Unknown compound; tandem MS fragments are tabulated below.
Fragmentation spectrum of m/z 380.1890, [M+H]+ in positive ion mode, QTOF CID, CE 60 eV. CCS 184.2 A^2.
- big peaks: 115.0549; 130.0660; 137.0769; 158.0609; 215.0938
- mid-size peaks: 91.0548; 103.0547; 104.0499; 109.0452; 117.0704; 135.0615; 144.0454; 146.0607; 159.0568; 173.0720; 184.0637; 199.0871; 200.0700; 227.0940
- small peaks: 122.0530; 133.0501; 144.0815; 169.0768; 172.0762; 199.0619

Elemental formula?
C21H22FN5O
Annotated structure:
Cc1ccc2c(c1)c(=O)n(C)c1nnc(CNC(C)c3ccc(C)c(F)c3)n21
